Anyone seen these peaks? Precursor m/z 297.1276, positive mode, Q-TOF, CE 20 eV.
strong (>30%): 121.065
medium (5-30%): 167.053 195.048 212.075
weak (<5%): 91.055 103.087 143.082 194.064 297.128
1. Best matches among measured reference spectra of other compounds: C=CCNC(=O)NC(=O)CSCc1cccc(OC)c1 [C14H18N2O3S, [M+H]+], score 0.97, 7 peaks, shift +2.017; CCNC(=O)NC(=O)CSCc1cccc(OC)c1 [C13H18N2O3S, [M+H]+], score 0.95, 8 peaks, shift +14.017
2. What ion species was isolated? [M+H]+
3. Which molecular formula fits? C14H20N2O3S
4. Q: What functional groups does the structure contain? amide, imide, methoxy, urea, thioether, benzene ring
5. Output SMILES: C(SCc1cccc(OC)c1)C(=O)NC(=O)NCCC
